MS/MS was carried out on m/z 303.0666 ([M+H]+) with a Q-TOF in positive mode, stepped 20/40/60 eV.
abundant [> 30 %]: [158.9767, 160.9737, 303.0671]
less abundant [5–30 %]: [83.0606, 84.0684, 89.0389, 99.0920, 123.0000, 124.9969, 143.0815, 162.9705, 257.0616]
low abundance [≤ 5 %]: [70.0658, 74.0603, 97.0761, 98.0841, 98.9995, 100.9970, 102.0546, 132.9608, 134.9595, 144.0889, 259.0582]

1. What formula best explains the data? C13H16Cl2N2O2
2. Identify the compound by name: 2-{4-[(2,3-dichlorophenyl)methyl]piperazin-1-yl}acetic acid
3. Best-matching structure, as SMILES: O=C(O)CN1CCN(Cc2cccc(Cl)c2Cl)CC1
